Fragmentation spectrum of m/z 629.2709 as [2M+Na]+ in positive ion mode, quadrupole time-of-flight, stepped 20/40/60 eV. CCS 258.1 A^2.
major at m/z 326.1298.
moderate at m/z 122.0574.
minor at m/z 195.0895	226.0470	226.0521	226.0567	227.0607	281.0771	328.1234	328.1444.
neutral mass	303.1405
formula	C16H21N3OS
rdbe	8
smiles	Cc1cc(C)cc(-n2ccnc2SC(C)C(=O)N(C)C)c1
